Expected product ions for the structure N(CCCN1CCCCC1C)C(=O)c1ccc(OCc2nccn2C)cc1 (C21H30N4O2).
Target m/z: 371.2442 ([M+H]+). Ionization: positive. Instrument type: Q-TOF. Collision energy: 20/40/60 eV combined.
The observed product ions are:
95.061 (Intensität 63) | 120.021 (Intensität 5) | 121.029 (Intensität 9) | 177.079 (Intensität 6) | 178.086 (Intensität 11) | 187.087 (Intensität 10) | 214.098 (Intensität 6) | 215.082 (Intensität 57) | 272.140 (Intensität 32) | 276.184 (Intensität 5) | 277.189 (Intensität 4) | 371.244 (Intensität 100).
